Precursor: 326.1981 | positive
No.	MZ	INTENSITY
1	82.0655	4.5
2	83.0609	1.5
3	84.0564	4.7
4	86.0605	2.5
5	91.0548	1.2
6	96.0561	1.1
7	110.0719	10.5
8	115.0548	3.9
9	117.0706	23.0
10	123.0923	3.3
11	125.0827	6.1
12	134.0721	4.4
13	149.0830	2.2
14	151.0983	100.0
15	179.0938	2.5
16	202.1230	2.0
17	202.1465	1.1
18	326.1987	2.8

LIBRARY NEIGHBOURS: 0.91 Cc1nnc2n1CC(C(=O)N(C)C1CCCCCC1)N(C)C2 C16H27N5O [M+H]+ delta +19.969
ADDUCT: [M+H]+
FORMULA: C18H23N5O
RDBE: 10
GROUPS: amide, tertiary amine, benzene ring
SMILES: C(=O)(C1Cn2c(C)nnc2CN1C)N(C)C1Cc2ccccc2C1
INSTRUMENT: Bruker timsTOF Pro 2
COLLISION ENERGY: 40 eV
CCS: 180.9
